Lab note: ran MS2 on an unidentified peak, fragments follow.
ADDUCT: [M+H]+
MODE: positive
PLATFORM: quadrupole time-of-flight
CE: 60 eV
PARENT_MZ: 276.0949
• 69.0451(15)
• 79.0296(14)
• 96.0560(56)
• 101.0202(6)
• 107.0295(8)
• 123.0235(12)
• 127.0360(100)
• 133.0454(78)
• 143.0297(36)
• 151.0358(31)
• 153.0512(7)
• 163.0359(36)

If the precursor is [M+H]+, then M = 276.0949 - 1.0073 = 275.0876 Da.
Within 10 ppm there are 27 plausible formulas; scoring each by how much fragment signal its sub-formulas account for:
C9H9N9O2 -1.1 ppm, 75%
C11H12F3N3O2 -2.0 ppm, 79%
C14H11F2N3O +2.2 ppm, 100%
C7H8F3N9 +7.8 ppm, 100%
Fragment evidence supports C14H11F2N3O and C7H8F3N9 equally; accepted formula C14H11F2N3O at +2.2 ppm with RDBE 10.
Working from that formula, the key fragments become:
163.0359 C10H5F2+, loss of C4H7N3O
153.0512 C9H7F2+, loss of C5H5N3O
151.0358 C9H5F2+, loss of C5H7N3O
143.0297 C10H4F+, loss of C4H8FN3O
127.0360 C7H5F2+, loss of C7H7N3O
107.0295 C7H4F+, loss of C7H8FN3O
96.0560 C4H6N3+, loss of C10H6F2O
79.0296 C4H3N2+, loss of C10H9F2NO
Each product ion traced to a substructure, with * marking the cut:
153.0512 *C1CC1c1ccc(F)cc1F
151.0358 *C1CC1c1ccc(F)cc1F
127.0360 *C(*)c1ccc(F)cc1F
96.0560 *Nc1cnccn1
All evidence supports C14H11F2N3O with the connectivity O=C(Nc1cnccn1)C1CC1c1ccc(F)cc1F.
